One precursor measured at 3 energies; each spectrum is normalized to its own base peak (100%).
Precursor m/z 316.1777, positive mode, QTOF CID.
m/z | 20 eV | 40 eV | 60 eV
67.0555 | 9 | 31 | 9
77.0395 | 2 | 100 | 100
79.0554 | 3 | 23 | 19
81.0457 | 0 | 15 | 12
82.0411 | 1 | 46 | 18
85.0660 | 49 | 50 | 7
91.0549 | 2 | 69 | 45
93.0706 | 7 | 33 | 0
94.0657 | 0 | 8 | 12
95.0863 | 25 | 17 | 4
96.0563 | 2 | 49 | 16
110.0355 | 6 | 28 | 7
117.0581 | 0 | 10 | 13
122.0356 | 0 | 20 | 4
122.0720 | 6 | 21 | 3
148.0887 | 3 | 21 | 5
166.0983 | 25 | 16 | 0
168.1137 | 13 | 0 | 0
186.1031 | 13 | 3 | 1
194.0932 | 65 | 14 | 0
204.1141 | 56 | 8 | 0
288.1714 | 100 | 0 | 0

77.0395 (C6H5+) becomes the base peak at high energy, while 288.1714 (C16H22N3O2+) holds that role at low energy.
Question: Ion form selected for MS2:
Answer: [M+H]+
Question: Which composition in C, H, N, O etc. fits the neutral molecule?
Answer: C16H21N5O2
Question: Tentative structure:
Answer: C#CCCC1(CCC(=O)Nc2cnn(CC3CCCO3)c2)N=N1
